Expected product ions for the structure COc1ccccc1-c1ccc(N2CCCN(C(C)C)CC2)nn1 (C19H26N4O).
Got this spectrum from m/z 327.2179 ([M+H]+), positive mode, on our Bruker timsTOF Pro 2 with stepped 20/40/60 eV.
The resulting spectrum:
dominant (above 30% of base peak):
327.218 [C19H27N4O+]
intermediate (5-30%):
242.129 [C14H16N3O+]; 226.098 [C13H12N3O+]; 228.113 [C13H14N3O+]; 227.105 [C13H13N3O+]; 214.099 [C12H12N3O+]; 268.145 [C16H18N3O+]; 212.083 [C12H10N3O+]; 187.086 [C11H11N2O+]
minor (below 5%):
230.128 [C13H16N3O+]; 213.091 [C12H11N3O+]
